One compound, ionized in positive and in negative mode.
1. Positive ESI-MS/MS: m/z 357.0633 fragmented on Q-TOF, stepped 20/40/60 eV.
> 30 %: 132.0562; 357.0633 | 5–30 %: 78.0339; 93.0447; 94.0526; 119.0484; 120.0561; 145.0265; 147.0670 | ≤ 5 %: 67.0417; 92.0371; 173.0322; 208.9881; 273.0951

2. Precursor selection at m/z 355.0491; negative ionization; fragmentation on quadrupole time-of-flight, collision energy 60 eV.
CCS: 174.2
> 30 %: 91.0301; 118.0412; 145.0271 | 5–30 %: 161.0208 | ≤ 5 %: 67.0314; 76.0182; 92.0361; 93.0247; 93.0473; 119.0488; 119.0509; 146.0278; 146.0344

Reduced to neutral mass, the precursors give 356.0560 from 357.0633 as [M+H]+; 356.0564 from 355.0491 as [M-H]-.
Formula	C14H11F3N4O2S
Fragments	from the [M+H]+ precursor, 147.0670 C7H7N4+, 145.0265 C7H4F3+, 120.0561 C6H6N3+
Smiles	O=S(=O)(NCc1nnc2ccccn12)c1ccc(C(F)(F)F)cc1
